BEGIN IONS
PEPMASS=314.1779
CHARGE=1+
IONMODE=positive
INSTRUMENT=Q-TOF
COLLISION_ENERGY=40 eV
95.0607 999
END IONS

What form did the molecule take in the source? [M+H]+. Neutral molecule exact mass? 313.1703. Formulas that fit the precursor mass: C17H20FN5 (+1.1 ppm), C16H27NO3S (-1.7 ppm), C10H25FN5O3P (+8.7 ppm); 25 CHNOPSFCl formulas within 10 ppm. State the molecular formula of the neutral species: C17H20FN5. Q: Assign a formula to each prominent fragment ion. 95.0607 C5H7N2+. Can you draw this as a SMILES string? c1cc(N2CCCC(NCc3cnn(C)c3)C2)c(F)cc1C#N.
